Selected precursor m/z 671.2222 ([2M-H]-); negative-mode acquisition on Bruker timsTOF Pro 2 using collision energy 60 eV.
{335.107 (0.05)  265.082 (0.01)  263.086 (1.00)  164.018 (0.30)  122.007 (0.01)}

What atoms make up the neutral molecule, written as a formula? C16H20N2O4S
Label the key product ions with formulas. 335.107 C16H19N2O4S-, 263.086 C13H15N2O2S-, 164.018 C8H6NOS-
Can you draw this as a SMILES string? CC(C)CN(CCC(=O)O)C(=O)c1ccc2c(c1)NC(=O)CS2
